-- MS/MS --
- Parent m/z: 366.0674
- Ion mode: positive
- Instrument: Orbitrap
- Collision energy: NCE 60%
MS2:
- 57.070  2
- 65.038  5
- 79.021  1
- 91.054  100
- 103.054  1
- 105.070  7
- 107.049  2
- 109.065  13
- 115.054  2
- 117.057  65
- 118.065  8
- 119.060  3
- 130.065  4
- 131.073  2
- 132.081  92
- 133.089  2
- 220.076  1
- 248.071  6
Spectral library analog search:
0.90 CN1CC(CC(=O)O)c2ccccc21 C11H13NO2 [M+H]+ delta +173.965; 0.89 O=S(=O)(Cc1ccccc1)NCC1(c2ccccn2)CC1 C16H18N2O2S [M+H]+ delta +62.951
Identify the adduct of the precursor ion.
[M+H]+
Candidate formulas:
C16H16ClN3O3S (+0.1 ppm), C14H10ClF2N7O (-0.6 ppm), C10H11F3N7O3P (-3.2 ppm), C11H16ClF4N3O2S (+3.7 ppm), C10H12FN5O9 (-4.9 ppm); 69 CHNOPSFCl formulas within 5 ppm
Elemental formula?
C16H16ClN3O3S
Top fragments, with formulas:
132.081 C9H10N+; 118.065 C8H8N+; 117.057 C8H7N+; 105.070 C8H9+; 91.054 C7H7+
Chemotaxonomic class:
Benzene and substituted derivatives / Benzenesulfonamides
Give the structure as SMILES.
CC1Cc2ccccc2N1NC(=O)c1ccc(Cl)c(S(N)(=O)=O)c1
Identify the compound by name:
Indapamide
